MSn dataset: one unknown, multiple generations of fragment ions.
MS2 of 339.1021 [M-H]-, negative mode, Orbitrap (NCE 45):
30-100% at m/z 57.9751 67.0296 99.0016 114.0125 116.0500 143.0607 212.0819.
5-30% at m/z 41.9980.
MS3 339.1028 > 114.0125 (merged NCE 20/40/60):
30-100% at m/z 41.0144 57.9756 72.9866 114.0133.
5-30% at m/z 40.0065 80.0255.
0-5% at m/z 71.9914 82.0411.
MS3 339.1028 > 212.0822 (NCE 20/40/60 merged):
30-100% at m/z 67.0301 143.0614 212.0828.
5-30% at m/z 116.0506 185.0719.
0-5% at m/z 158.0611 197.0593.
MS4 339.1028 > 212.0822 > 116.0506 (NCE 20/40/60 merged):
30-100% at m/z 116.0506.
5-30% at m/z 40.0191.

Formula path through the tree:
C16H15N6OS- -(C13H11N3O)-> C3H4N3S-
C16H15N6OS- -(C4H5N3S)-> C12H10N3O- -(C4H4N2O)-> C8H6N-
formula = C16H16N6OS
smiles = Cc1nnc(N2CC(NC(=O)c3cccc(-n4cccn4)c3)C2)s1
